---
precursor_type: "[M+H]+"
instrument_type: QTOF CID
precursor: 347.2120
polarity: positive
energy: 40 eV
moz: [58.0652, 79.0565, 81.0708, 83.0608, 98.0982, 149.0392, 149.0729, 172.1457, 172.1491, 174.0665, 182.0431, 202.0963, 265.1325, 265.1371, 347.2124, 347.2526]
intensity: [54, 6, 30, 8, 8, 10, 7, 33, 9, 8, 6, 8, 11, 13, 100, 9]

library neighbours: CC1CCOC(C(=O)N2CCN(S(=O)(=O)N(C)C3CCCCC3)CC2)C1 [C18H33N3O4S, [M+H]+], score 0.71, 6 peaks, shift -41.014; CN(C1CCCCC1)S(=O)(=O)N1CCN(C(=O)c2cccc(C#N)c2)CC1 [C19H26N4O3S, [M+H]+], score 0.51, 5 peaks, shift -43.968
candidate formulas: C15H30N4O3S (+2.5 ppm), C11H29F2N6O2P (-3.0 ppm), C13H27FN8S (-4.7 ppm), C15H30F4N2S (-5.4 ppm), C20H30N2OS (-9.1 ppm); 28 CHNOPSFCl formulas within 10 ppm
formula: C15H30N4O3S
fragments: 265.1325 C9H21N4O3S+; 172.1457 C8H18N3O+; 98.0982 C6H12N+; 83.0608 C4H7N2+; 81.0708 C6H9+; 58.0652 C3H8N+
smiles: CN(C)CC(=O)N1CCN(S(=O)(=O)N(C)C2CCCCC2)CC1
